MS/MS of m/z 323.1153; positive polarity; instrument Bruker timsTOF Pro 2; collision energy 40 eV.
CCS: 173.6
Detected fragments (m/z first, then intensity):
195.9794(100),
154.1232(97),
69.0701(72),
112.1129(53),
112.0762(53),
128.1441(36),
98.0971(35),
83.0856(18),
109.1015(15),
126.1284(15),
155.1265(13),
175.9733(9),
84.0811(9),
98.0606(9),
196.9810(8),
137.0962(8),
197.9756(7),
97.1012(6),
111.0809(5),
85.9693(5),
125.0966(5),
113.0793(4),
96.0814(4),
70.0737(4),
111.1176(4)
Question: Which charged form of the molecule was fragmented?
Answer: [M+H]+
Question: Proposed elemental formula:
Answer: C12H17F3N4OS
Question: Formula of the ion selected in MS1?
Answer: C12H18F3N4OS+
Question: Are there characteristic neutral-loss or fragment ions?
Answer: 84.0811 = tetrahydropyridinium (piperidine type)
Question: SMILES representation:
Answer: CC(C)C1CCN(C(=O)Nc2nnc(C(F)(F)F)s2)CC1
